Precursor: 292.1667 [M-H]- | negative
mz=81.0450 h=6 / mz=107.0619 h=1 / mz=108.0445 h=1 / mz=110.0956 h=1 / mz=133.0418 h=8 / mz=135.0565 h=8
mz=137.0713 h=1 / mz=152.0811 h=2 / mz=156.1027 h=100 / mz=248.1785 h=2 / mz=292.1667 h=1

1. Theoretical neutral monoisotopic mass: 293.1739
2. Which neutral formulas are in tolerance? C15H23N3O3 (+0.1 ppm), C8H20FN9O2 (+5.4 ppm), C13H28NO4P (-5.5 ppm); 14 CHNOPSFCl formulas within 10 ppm
3. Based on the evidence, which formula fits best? C15H23N3O3
4. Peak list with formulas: 156.1027 C8H14NO2-; 135.0565 C7H7N2O-; 133.0418 C7H5N2O-; 81.0450 C4H5N2-
5. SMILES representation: Cn1nccc1CCC(=O)N1CCCC(CCC(=O)O)C1
6. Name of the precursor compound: 3-{1-[3-(1-methyl-1H-pyrazol-5-yl)propanoyl]piperidin-3-yl}propanoic acid
7. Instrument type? Bruker timsTOF Pro 2
8. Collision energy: 40 eV
9. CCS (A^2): 180.1
